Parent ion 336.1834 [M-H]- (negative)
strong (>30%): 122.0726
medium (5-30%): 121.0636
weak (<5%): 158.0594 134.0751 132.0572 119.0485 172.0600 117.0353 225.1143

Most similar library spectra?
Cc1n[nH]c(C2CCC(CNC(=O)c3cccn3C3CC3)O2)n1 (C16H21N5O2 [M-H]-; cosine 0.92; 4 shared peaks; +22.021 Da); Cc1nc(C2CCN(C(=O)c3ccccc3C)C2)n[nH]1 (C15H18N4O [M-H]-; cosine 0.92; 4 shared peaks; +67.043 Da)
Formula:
C19H23N5O
PRECURSOR_FORMULA:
C19H22N5O-
Write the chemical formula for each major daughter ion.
122.0726 C6H8N3-
Output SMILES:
C1(NC(=O)C(c2ccccc2)N2CCn3c(nnc3C3CC3)C2)CC1
Instrument:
Bruker timsTOF Pro 2
Collision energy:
40 eV
CCS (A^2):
190.3
